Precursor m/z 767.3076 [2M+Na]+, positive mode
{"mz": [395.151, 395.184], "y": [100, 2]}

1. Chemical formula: C19H21FN4O3
2. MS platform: Bruker timsTOF Pro 2
3. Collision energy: 20/40/60 eV combined
4. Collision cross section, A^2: 257.8
